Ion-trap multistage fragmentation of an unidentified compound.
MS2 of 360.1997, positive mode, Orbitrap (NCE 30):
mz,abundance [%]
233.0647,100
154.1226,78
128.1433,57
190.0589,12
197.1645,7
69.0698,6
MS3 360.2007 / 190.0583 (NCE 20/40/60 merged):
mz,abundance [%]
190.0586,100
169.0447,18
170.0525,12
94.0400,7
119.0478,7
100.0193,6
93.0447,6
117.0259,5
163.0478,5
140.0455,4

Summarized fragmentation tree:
C16H25F3N5O+, minus C9H18N2O gives C7H7F3N3+
Adduct: [M+H]+
Formula: C16H24F3N5O
Smiles: CC1(C)CCCN(C(=O)NCCNc2nccc(C(F)(F)F)n2)CC1
